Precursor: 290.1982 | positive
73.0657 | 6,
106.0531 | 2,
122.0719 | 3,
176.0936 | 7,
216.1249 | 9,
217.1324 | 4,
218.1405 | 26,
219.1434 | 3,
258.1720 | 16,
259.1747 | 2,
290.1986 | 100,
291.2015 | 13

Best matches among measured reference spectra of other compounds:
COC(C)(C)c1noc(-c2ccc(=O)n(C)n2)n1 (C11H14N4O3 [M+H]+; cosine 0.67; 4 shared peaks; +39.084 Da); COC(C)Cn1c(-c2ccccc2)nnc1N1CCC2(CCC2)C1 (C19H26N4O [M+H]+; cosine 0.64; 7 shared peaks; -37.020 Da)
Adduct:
[M+H]+
Determine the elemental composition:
C15H23N5O
What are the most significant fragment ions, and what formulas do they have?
258.1720 C14H20N5+; 218.1405 C11H16N5+; 216.1249 C11H14N5+; 176.0936 C8H10N5+; 73.0657 C4H9O+
Inferred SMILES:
COC(C)Cn1c(-c2cccn2C)nnc1N1CCCC1
Instrument:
Bruker timsTOF Pro 2
CE:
20/40/60 eV combined
Collision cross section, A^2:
166.3
